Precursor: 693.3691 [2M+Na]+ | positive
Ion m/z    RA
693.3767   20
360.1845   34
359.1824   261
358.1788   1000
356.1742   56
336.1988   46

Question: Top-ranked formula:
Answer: C19H26FNO3
Question: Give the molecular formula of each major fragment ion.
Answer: 358.1788 C19H26FNNaO3+
Question: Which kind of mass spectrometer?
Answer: Bruker timsTOF Pro 2
Question: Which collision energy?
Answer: 20 eV
Question: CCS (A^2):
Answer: 265.1
